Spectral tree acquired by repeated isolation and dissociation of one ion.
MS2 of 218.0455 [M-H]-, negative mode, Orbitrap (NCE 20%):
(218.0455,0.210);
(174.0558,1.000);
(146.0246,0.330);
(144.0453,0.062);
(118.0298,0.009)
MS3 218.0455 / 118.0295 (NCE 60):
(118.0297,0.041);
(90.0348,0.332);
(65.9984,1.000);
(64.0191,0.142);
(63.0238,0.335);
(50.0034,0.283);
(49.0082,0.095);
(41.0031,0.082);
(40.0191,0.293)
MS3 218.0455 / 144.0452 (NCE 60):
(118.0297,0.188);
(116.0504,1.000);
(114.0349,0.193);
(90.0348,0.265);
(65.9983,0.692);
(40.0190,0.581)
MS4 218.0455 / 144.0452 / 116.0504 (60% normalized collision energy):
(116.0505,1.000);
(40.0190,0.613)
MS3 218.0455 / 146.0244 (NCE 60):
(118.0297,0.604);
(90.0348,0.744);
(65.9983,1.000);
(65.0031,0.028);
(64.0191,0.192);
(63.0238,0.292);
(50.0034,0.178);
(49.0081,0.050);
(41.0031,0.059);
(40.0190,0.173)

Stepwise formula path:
C11H8NO4-, minus C4H4O3 gives C7H4NO-
C11H8NO4-, minus C2H2O3 gives C9H6NO-, minus CO gives C8H6N-
C11H8NO4-, minus C3H4O2 gives C8H4NO2-
What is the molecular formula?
C11H9NO4
Write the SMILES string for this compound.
O=C(O)c1cc2cc3c(cc2[nH]1)OCCO3
